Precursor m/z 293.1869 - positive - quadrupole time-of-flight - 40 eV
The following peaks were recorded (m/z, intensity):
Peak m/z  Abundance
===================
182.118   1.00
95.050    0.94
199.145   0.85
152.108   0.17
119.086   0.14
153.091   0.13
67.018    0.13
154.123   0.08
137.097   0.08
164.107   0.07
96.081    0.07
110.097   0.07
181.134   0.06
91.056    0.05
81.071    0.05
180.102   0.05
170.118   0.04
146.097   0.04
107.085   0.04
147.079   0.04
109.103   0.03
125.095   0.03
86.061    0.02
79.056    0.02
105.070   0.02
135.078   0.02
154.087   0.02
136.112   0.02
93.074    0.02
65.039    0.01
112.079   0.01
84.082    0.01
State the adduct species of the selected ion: [M+H]+
Elemental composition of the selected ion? C16H25N2O3+
MS2 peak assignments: 199.145 C10H19N2O2+, 182.118 C10H16NO2+, 154.123 C9H16NO+, 153.091 C9H13O2+, 152.108 C9H14NO+, 119.086 C9H11+, 95.050 C6H7O+, 67.018 C4H3O+
What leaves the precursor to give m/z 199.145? C6H6O
Molecular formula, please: C16H24N2O3
What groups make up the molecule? amide; piperidine
Enter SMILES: NC(=O)C1CCOC1C1CCN(C(=O)C=C2CCC2)CC1
Can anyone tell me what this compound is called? (2R,3S)-2-[1-(2-cyclobutylideneacetyl)piperidin-4-yl]oxolane-3-carboxamide
